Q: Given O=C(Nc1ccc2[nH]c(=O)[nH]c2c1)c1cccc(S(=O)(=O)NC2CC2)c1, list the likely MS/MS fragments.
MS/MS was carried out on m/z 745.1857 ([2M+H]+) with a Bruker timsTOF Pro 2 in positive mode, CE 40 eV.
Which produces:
Intense (>30%)	373.096 [C17H17N4O4S+]
Moderate (5-30%)	252.077 [C14H10N3O2+]
Faint (<5%)	226.062
